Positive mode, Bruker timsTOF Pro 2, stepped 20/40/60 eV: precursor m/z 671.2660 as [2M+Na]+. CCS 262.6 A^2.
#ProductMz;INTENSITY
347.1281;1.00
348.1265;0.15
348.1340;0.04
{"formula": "C18H17FN4O", "precursor_ion": "C36H34F2N8NaO2+", "fragments": "347.1281 C18H17FN4NaO+"}
